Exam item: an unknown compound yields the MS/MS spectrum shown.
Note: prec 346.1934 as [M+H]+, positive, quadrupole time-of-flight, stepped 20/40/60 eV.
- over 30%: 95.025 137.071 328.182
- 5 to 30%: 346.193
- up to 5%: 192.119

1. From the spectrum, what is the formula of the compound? C19H24FN3O2
2. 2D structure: CC(C)n1cc(C(=O)N2CCC(O)(Cc3cccc(F)c3)CC2)cn1
3. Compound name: 4-[(3-fluorophenyl)methyl]-1-[1-(propan-2-yl)-1H-pyrazole-4-carbonyl]piperidin-4-ol
